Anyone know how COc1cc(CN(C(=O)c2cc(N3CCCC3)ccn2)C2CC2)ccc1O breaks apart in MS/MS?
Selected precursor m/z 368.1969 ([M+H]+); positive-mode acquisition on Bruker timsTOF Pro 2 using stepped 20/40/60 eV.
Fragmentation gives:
m/z;intensité (%);attribution
94.0418;8;
120.0812;3;C8H10N+
122.0366;14;
137.0601;66;C8H9O2+
147.0921;68;C9H11N2+
165.1025;4;
175.0870;2;C10H11N2O+
214.1344;4;C13H16N3+
232.1452;100;C13H18N3O+
368.1979;3;C21H26N3O3+
Ion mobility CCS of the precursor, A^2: 190.8
